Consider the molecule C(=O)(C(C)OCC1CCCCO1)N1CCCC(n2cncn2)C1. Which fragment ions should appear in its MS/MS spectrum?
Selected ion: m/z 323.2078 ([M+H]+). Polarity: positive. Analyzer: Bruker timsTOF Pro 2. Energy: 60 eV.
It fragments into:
+++ (over 30%) at m/z 84.0815,81.0707,79.0548.
++ (5 to 30%) at m/z 110.0974,99.0808,82.0667,77.0393.
+ (up to 5%) at m/z 96.0554,80.0503.
